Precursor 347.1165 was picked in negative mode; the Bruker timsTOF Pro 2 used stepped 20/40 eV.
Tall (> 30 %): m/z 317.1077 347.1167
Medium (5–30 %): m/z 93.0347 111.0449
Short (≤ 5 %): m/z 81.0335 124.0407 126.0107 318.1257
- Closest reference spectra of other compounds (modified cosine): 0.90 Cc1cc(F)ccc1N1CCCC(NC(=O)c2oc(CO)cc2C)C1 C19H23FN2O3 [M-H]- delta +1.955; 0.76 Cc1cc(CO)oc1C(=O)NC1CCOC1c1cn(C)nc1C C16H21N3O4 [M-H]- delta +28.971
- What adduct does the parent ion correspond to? [M-H]-
- Candidate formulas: C18H21ClN2O3 (-0.8 ppm), C12H22F2O9 (+1.7 ppm), C12H16N10OS (+2.4 ppm), C11H23F2N2O6P (-6.9 ppm); 88 CHNOPSFCl formulas within 10 ppm
- Formula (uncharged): C18H21ClN2O3
- Fragment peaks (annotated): 317.1077 C17H18ClN2O2-, 111.0449 C6H7O2-, 93.0347 C6H5O-
- How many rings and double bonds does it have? 9
- Structure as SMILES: Cc1cc(CO)oc1C(=O)NC1CCCN(c2ccccc2Cl)C1
